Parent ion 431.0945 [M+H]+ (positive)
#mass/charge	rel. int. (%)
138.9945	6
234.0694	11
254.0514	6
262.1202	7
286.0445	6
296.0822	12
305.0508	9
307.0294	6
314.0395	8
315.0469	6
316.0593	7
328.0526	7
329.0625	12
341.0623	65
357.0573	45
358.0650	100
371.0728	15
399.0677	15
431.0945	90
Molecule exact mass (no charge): 430.0866. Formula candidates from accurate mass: C25H18O5S (-0.6 ppm), C11H21F3N2O10S (+0.8 ppm), C20H19ClN4O3S (+1.4 ppm), C14H26ClF3O5S2 (+2.3 ppm), C17H17ClF6N2O2 (-2.4 ppm); 164 CHNOPSFCl formulas within 5 ppm. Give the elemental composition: C20H19ClN4O3S. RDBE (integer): 13. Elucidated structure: COC(=O)CC1N=C(c2ccc(Cl)cc2)c2c(sc(CO)c2C)-n2c(C)nnc21. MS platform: Orbitrap ID-X. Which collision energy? merged NCE 20/45/60.
